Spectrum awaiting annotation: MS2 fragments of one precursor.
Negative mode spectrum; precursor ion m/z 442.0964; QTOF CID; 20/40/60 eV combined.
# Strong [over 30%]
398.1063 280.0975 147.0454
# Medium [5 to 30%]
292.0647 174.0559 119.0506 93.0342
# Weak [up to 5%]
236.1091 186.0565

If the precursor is [M+HCOO]-, then M = 442.0964 - 44.9982 = 397.0982 Da.
Formula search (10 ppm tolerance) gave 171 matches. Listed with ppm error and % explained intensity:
C24H16ClN3O 0.0 ppm, 100%
C23H16N3O2P +0.5 ppm, 100%
C21H19NO5S -0.5 ppm, 100%
C19H13F2N5O3 -1.1 ppm, 100%
Product-ion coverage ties C21H19NO5S with C24H16ClN3O; formula assigned as C21H19NO5S (-0.5 ppm, RDBE 13).
Fragments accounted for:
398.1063 C21H20NO5S-, loss of CO2
292.0647 C14H14NO4S-, loss of C8H6O3
280.0975 C17H14NO3-, loss of C5H6O4S
147.0454 C9H7O2-, loss of C13H13NO5S
119.0506 C8H7O-, loss of C14H13NO6S
Which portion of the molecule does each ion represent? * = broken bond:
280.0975 *N(Cc1ccccc1)C(=O)c1cc2ccccc2oc1=O
147.0454 *c1cc2ccccc2oc1=O
Annotation: O=C(c1cc2ccccc2oc1=O)N(Cc1ccccc1)C1CCS(=O)(=O)C1, C21H19NO5S
